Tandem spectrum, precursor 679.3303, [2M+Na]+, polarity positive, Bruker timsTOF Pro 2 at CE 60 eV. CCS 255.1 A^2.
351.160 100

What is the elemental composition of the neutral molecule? C18H21FN4O
